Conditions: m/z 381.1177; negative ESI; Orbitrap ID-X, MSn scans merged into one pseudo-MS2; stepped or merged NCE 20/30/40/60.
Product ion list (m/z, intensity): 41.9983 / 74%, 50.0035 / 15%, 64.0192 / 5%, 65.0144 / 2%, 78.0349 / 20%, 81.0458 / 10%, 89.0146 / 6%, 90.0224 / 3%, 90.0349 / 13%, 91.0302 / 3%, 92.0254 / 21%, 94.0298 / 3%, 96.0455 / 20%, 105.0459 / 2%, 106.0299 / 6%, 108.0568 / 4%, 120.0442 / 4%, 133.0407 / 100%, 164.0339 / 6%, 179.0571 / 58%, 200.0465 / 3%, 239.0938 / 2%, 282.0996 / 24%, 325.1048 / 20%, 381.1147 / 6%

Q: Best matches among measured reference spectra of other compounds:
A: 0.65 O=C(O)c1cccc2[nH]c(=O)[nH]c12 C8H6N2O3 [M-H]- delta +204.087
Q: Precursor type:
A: [M-H]-
Q: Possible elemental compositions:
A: C15H14N10O3 (-0.2 ppm), C10H24ClFN4O8 (-4.4 ppm), C17H29Cl2O3P (+4.8 ppm); 72 CHNOPSFCl formulas within 5 ppm
Q: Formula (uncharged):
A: C15H14N10O3
Q: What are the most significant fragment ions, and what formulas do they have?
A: 179.0571 C7H7N4O2-; 133.0407 C7H5N2O-; 41.9983 CNO-
Q: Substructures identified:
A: amide; imide; urea; pyridine; imidazole
Q: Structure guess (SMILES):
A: Cn1ccnc1C1(CNC(=O)c2ccc(-c3nn[nH]n3)cn2)NC(=O)NC1=O
